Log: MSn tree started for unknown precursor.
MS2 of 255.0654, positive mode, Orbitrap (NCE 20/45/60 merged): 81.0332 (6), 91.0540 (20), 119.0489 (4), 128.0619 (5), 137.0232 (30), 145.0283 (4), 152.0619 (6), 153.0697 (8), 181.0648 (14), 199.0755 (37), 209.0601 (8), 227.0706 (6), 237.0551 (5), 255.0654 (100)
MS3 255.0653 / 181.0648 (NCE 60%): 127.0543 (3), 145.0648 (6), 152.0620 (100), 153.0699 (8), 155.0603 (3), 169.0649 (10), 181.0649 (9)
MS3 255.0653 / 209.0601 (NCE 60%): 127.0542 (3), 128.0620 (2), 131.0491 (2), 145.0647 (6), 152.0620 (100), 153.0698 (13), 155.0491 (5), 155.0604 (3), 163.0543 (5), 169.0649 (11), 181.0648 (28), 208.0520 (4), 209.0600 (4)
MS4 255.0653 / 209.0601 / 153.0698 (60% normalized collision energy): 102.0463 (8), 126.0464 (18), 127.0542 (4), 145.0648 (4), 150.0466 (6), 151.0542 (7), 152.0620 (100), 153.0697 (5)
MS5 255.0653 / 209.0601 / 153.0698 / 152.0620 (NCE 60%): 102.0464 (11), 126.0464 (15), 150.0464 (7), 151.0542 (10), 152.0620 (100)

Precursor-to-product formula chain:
C15H11O4+, minus C2H2O3 gives C13H9O+
C15H11O4+, minus CH2O2 gives C14H9O2+, minus C2O2 gives C12H9+, minus H gives C12H8+
{"adduct": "[M+H]+", "formula": "C15H10O4", "class": "Aurone flavonoids", "np_class": "Shikimates and Phenylpropanoids; Flavonoids", "name": "Hispidol", "smiles": "c1cc(C=C2Oc3cc(O)ccc3C2=O)ccc1O"}
